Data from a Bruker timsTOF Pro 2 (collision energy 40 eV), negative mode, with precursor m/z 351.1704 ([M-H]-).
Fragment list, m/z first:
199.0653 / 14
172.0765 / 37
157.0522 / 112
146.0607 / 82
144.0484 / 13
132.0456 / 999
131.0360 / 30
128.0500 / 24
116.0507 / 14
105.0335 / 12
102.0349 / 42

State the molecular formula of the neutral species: C21H24N2O3
SMILES: COCc1ccccc1C(=O)NCC1CC(=O)N(C)C1c1ccccc1
